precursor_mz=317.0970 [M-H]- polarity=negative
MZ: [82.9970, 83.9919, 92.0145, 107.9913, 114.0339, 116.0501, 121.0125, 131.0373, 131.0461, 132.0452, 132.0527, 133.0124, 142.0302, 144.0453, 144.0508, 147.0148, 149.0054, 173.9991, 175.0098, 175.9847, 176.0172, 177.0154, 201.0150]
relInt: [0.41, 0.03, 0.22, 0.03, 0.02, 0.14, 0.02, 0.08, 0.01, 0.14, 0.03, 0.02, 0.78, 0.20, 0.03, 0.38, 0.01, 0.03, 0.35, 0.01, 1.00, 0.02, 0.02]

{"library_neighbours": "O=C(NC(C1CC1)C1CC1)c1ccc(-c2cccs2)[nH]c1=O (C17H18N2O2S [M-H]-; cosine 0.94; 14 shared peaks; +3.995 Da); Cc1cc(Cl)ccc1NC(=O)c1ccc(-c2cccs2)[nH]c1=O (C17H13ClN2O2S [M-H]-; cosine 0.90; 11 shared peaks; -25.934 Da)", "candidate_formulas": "C16H18N2O3S (+1.5 ppm), C13H19FN2O4S (-2.1 ppm), C10H21Cl2FN4O2 (+5.4 ppm), C10H23ClN2O5S (+8.3 ppm); 64 CHNOPSFCl formulas within 10 ppm", "formula": "C16H18N2O3S", "smiles": "O=C(NCC1CCCOC1)c1ccc(-c2cccs2)[nH]c1=O", "instrument": "Bruker timsTOF Pro 2", "collision_energy": "60 eV", "ccs": "180.9"}
